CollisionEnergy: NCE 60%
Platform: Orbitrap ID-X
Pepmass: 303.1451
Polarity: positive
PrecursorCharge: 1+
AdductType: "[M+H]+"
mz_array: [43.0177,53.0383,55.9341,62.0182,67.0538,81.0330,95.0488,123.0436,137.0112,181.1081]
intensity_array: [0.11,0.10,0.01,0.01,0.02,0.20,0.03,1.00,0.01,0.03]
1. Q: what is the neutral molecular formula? C15H18N4O3
2. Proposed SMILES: Cc1cc(C(=O)Nc2nn(C)c3c2CC(C)C(=O)N3)c(C)o1
